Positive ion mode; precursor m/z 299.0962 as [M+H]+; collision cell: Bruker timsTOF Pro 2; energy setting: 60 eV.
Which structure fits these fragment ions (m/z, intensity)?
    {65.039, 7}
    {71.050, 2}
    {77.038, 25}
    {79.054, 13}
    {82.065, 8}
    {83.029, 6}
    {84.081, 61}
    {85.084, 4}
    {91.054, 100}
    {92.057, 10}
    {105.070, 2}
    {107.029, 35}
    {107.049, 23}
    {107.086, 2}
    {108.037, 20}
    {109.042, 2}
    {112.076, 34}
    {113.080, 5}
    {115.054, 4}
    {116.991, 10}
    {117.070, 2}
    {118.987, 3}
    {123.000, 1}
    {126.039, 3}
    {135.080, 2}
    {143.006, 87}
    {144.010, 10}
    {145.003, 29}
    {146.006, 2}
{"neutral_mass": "298.0884", "precursor_ion": "C14H17ClFN2O2+", "fragments": "143.006 C7H5ClF+, 112.076 C6H10NO+, 107.029 C7H4F+, 91.054 C7H7+, 84.081 C5H10N+", "diagnostic_ions": "91.054 = benzyl/tropylium; 84.081 = tetrahydropyridinium (piperidine type); 77.038 = phenyl", "formula": "C14H16ClFN2O2", "rdbe": "7", "groups": "amide, lactam, benzene ring, aryl fluoride, aryl chloride", "smiles": "CN1C(=O)CCCC1C(=O)NCc1ccc(Cl)c(F)c1"}
